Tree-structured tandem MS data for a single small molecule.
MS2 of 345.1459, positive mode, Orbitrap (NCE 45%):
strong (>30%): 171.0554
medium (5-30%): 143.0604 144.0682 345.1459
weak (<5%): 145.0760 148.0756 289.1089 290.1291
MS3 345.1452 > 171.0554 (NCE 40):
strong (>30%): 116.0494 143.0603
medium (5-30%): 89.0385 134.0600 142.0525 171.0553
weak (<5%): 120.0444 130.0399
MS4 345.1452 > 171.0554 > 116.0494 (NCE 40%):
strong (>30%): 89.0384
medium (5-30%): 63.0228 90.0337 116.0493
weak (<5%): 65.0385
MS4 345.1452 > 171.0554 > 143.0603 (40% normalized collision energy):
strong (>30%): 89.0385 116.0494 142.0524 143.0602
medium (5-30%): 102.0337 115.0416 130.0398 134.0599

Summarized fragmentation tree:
C19H17N6O+ -(C9H10N4)-> C10H7N2O+ -(C2HNO)-> C8H6N+
C19H17N6O+ -(C9H10N4)-> C10H7N2O+ -(CO)-> C9H7N2+
Q: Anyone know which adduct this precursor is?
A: [M+H]+
Q: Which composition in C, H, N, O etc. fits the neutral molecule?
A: C19H16N6O
Q: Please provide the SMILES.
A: Cc1nc(-c2cccc(NC(=O)c3ccc(-n4ccnc4)cc3)c2)n[nH]1
